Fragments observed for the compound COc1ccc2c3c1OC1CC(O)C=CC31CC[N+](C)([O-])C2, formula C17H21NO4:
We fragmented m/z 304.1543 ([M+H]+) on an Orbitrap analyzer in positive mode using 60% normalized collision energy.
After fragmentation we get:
Dominant (> 30 %): 198.0673 [C13H10O2+] 213.0908 [C14H13O2+]
Intermediate (5–30 %): 60.0441 [C2H6NO+] 170.0723 [C12H10O+] 181.0646 [C13H9O+] 182.0724 [C13H10O+] 183.0438 [C12H7O2+] 185.0957 [C13H13O+] 286.1438 [C17H20NO3+]
Minor (≤ 5 %): 55.0176 [C3H3O+] 135.0800 [C9H11O+] 166.0776 [C13H10+] 169.0646 [C12H9O+] 175.0751 [C11H11O2+] 197.0593 [C13H9O2+] 216.1017 [C13H14NO2+]
